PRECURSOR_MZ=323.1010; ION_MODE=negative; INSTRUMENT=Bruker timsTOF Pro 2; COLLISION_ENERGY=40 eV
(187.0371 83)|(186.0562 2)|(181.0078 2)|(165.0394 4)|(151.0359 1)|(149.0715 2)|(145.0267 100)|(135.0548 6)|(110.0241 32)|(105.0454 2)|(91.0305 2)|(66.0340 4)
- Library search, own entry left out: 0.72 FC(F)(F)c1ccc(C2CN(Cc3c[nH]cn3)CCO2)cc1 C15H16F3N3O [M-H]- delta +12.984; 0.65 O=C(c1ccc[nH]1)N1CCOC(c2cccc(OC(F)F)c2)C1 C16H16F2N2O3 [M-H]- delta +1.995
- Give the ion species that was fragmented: [M-H]-
- Possible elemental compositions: C16H15F3N2O2 (-0.9 ppm), C11H21FN4O2S2 (-2.2 ppm), C13H24O5S2 (+5.4 ppm), C15H20ClF3O2 (-6.5 ppm), C18H22ClFS (-9.9 ppm); 61 CHNOPSFCl formulas within 10 ppm
- Formula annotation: C16H15F3N2O2
- Does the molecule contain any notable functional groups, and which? amide; benzene ring; morpholine; trifluoromethyl
- Proposed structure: O1CCN(C(=O)c2ccc[nH]2)CC1c1ccc(C(F)(F)F)cc1
